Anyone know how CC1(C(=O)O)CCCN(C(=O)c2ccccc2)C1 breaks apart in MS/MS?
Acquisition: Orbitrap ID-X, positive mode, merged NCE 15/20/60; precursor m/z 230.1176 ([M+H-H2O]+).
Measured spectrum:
mz,Relative
105.0332,100
202.1227,77
95.0488,56
230.1176,12
77.0382,11
53.0383,5
